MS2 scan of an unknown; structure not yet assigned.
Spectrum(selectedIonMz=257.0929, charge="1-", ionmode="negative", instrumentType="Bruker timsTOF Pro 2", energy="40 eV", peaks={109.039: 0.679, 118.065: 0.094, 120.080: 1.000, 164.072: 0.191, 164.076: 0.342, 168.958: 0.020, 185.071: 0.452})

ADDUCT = [M-H]-
FORMULA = C14H14N2O3
SMILES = O=C(O)CCc1ccc(NC(=O)c2ccc[nH]2)cc1
